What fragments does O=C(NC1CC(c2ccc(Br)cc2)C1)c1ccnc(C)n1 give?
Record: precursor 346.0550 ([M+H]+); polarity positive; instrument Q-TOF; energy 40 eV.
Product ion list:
s (above 30% of base peak) at m/z 136.0872 [C7H10N3+], 109.0764.
m (5-30%) at m/z 95.0608 [C5H7N2+].
w (below 5%) at m/z 138.0666 [C6H8N3O+], 130.0780 [C10H10+], 94.0528 [C5H6N2+].
